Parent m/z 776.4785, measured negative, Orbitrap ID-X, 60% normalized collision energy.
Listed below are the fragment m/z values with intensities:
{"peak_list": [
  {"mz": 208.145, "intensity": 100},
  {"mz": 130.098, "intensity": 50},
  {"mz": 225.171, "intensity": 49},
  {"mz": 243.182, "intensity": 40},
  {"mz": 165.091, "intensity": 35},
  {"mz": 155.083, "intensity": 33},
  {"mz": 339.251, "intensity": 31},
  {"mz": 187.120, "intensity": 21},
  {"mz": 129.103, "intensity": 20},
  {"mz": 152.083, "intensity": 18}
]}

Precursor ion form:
[M-H]-
Anyone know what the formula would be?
C36H63N11O8
Main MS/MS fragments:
339.251 C16H31N6O2-; 243.182 C11H23N4O2-; 225.171 C11H21N4O-; 208.145 C11H18N3O-; 187.120 C7H15N4O2-; 165.091 C8H11N3O-; 155.083 C7H11N2O2-; 130.098 C5H12N3O-
RDBE:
11
Top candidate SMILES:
CCC(C)C(NC(=O)C(CC(C)C)NC(=O)c1ccco1)C(=O)NCC(=O)NC(CCCN=C(N)N)C(=O)NC(CC(C)C)C(=O)NC(CCCN)C(N)=O
Record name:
2-furoyl-LIGRLO-amide
